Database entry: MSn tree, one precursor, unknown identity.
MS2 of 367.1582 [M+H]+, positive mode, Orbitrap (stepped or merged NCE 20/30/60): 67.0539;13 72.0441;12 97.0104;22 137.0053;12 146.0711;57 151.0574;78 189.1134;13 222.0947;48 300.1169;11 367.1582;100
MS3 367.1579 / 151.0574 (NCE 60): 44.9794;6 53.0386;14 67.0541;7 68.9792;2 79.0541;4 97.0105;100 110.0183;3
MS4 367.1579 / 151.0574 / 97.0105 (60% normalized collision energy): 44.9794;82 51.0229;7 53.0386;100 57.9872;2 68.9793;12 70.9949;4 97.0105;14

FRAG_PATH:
C20H23N4OS+, minus C11H12N4O gives C9H11S+, minus C4H6 gives C5H5S+
Neutral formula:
C20H22N4OS
What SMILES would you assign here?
c1ccc(-c2cnn(CCNC(=O)C3(c4cccs4)CCCC3)c2)cn1
